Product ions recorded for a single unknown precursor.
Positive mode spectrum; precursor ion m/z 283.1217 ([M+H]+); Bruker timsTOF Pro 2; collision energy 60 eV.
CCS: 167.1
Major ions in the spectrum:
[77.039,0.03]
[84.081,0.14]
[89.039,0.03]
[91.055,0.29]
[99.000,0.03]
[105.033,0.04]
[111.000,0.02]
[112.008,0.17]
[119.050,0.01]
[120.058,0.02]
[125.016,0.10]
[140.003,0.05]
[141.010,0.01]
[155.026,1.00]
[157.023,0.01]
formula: C14H19ClN2O2
name: 1-[2-(aminomethyl)pyrrolidin-1-yl]-2-(2-chloro-4-methoxyphenyl)ethan-1-one
smiles: COc1ccc(CC(=O)N2CCCC2CN)c(Cl)c1
